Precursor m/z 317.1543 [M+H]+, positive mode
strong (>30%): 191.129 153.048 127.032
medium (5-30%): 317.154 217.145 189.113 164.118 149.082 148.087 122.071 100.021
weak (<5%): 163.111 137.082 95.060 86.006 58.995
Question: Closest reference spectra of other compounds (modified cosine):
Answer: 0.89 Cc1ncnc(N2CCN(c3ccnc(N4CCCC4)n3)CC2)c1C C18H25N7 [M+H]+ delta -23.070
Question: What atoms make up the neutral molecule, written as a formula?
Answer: C15H20N6S
Question: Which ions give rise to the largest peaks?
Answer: 217.145 C12H17N4+, 191.129 C10H15N4+, 189.113 C10H13N4+, 153.048 C7H9N2S+, 149.082 C7H9N4+, 148.087 C8H10N3+, 127.032 C5H7N2S+, 122.071 C6H8N3+
Question: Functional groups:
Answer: piperazine, pyrrolidine, thiazole, pyrimidine
Question: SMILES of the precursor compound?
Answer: c1cc(N2CCN(c3nccs3)CC2)nc(N2CCCC2)n1
Question: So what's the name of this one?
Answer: 2-(pyrrolidin-1-yl)-4-[4-(1,3-thiazol-2-yl)piperazin-1-yl]pyrimidine
Question: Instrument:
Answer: Orbitrap ID-X
Question: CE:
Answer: NCE 60
